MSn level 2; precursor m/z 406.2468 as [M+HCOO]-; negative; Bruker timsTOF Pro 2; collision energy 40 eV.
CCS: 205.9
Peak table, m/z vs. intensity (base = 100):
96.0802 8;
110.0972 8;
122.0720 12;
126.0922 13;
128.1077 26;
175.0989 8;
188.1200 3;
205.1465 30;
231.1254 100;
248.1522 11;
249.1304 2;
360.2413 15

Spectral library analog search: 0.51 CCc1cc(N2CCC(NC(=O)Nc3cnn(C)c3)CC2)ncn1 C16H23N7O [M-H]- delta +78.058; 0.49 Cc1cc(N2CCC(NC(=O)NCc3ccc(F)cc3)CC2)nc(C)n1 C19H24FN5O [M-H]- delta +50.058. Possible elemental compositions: C16H32FN5O3 (-0.9 ppm), C19H31N5O2 (+2.3 ppm), C19H39NOS2 (+3.6 ppm), C14H32ClN9 (+4.6 ppm); 14 CHNOPSFCl formulas within 10 ppm. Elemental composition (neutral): C19H31N5O2. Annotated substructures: alcohol, urea, piperidine, pyrimidine. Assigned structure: CCc1cc(N2CCC(NC(=O)N3CCCCC3CCO)CC2)ncn1. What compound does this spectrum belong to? N-[1-(6-ethylpyrimidin-4-yl)piperidin-4-yl]-2-(2-hydroxyethyl)piperidine-1-carboxamide.
